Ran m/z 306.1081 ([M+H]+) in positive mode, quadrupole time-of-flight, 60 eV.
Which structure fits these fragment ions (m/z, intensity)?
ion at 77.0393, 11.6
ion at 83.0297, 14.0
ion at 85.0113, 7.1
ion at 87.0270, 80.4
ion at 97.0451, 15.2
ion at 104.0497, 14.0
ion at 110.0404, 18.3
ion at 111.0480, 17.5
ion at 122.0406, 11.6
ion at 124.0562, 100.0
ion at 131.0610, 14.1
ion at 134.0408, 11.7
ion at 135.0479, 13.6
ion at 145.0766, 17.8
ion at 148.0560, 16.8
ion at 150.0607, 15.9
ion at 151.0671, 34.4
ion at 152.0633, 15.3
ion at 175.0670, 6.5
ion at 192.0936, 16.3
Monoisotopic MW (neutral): 305.0998. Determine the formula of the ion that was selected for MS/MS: C15H17FN3OS+. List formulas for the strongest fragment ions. 192.0936 C10H11FN3+; 97.0451 C6H6F+; 87.0270 C4H7S+. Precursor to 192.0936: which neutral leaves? C5H6OS. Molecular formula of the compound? C15H16FN3OS. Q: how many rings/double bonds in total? 9. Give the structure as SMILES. Cc1cc(NC(=O)C2CCCS2)n(-c2ccccc2F)n1.
